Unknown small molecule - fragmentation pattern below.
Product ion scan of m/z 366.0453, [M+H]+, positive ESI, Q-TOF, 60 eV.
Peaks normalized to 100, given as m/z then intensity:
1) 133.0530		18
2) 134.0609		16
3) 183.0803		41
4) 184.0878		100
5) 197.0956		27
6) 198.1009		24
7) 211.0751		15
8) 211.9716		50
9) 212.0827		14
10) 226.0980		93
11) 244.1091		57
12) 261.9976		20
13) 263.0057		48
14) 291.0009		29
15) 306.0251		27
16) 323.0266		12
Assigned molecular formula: C15H16BrN3O3
Which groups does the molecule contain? ester, methoxy, benzene ring, aryl bromide
Putative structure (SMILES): COC(=O)C1CCn2c(nnc2-c2cc(OC)ccc2Br)C1
